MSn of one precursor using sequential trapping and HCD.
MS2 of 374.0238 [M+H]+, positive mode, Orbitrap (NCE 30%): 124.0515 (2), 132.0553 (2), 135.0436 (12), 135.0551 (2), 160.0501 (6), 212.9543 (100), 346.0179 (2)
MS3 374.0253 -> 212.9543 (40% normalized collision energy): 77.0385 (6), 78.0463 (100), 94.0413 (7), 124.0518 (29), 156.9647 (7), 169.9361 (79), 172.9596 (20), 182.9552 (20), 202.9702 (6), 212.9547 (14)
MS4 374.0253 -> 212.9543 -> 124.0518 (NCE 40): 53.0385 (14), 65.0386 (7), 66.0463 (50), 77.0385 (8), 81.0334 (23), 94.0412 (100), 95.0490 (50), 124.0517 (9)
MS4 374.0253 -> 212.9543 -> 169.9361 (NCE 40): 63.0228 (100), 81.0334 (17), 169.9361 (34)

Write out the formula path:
C15H13BrN5O2+ -(C7H7N5)-> C8H6BrO2+ -(C2H3O)-> C6H3BrO+
Formula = C15H12BrN5O2
Name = 2-bromo-5-methoxy-N-[3-(1H-1,2,3,4-tetrazol-5-yl)phenyl]benzamide
Smiles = COc1ccc(Br)c(C(=O)Nc2cccc(-c3nn[nH]n3)c2)c1
